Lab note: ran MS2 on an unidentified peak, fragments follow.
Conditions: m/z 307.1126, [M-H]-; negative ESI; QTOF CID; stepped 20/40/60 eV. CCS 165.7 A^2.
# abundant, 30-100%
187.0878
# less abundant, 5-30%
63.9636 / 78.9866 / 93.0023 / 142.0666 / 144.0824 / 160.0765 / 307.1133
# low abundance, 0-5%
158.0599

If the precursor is [M-H]-, then M = 307.1126 + 1.0073 = 308.1199 Da.
10 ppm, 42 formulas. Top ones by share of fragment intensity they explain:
C13H14F2N6O +0.5 ppm, 90%
C15H20N2O3S +1.3 ppm, 100%
C16H13FN6 +4.2 ppm, 90%
C9H21N6O2PS +4.7 ppm, 100%
C8H17FN8O2S +6.3 ppm, 100%
Coverage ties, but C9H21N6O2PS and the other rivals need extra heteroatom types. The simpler C15H20N2O3S is right (+1.3 ppm; RDBE 7).
Peak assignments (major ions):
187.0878 C11H11N2O-, loss of C4H8O2S
144.0824 C10H10N-, loss of C5H9NO3S
142.0666 C10H8N-, loss of C5H11NO3S
93.0023 C2H5O2S-, loss of C13H14N2O
63.9636 O2S-, loss of C15H19N2O
Which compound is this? N-[2-(ethanesulfonyl)ethyl]-2-(6-methyl-1H-indol-3-yl)acetamide, C15H20N2O3S, SMILES CCS(=O)(=O)CCNC(=O)Cc1c[nH]c2cc(C)ccc12.
